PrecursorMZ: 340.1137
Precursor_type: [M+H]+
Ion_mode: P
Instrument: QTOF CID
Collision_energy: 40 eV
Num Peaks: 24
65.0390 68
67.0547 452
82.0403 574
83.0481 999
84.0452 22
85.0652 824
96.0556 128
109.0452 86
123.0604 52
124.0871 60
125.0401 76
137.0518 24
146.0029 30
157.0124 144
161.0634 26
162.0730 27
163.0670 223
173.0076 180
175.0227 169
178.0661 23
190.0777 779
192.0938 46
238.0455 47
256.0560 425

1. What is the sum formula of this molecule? C15H18FN3O3S
2. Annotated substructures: sulfonamide, benzene ring, pyrazole, aryl fluoride
3. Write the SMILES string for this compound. O=S(=O)(Nc1ccnn1C1CCCOC1)c1ccc(C)cc1F
4. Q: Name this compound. 2-fluoro-4-methyl-N-[1-(oxan-3-yl)-1H-pyrazol-5-yl]benzene-1-sulfonamide
